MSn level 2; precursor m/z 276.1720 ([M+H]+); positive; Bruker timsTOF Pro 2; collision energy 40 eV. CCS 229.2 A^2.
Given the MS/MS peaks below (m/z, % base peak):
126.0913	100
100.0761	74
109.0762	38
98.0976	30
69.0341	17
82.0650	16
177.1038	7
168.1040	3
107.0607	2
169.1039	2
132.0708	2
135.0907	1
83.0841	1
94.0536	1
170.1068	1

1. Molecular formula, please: C15H21N3O2
2. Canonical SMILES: CC(CC(=O)N(C)c1ccccn1)N1CCCCC1=O
